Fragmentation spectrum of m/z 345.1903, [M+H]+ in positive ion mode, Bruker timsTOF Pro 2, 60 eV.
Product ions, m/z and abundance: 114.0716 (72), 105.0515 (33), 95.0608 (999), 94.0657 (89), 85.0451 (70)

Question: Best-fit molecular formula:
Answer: C16H23F3N4O
Question: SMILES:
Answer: Cn1ccnc1CN1CC(F)CC1CNC(=O)C1CCC(F)(F)C1
